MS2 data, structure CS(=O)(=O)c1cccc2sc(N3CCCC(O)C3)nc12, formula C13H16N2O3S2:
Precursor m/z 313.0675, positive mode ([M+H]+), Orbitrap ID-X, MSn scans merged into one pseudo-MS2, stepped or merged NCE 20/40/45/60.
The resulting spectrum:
strong (>30%): 187.0323 [C10H7N2S+] 188.0401 267.0256 [C11H11N2O2S2+] 295.0570 [C13H15N2O2S2+] 313.0674 [C13H17N2O3S2+]
medium (5-30%): 162.0245 [C8H6N2S+] 216.0715 [C12H12N2S+] 241.0099 [C9H9N2O2S2+]
